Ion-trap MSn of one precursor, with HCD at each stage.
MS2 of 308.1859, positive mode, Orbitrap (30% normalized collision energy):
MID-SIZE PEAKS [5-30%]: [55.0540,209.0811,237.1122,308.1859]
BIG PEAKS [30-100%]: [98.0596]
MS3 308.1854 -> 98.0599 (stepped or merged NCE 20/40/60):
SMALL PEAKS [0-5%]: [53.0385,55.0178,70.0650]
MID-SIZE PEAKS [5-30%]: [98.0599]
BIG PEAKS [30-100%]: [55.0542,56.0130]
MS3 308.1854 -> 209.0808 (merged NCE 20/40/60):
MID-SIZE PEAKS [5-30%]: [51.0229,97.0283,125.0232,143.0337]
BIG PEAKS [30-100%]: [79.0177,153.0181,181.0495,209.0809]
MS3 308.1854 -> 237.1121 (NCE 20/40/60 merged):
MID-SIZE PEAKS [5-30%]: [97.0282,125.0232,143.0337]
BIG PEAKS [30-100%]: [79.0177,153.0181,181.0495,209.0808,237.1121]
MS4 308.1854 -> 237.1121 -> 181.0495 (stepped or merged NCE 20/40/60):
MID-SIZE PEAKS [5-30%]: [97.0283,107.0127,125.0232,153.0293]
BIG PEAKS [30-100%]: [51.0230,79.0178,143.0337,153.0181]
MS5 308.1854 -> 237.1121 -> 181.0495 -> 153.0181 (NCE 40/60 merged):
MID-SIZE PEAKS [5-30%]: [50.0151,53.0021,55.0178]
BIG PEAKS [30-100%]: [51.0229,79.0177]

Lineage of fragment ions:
C17H26NO4+ -(C12H18O3)-> C5H8NO+
C17H26NO4+ -(C6H13N)-> C11H13O4+
C17H26NO4+ -(C4H9N)-> C13H17O4+ -(C4H8)-> C9H9O4+ -(C2H4)-> C7H5O4+
ADDUCT	[M+H]+
FORMULA	C17H25NO4
SMILES	CCOc1cc(C(=O)N2CCCC2)cc(OCC)c1OCC
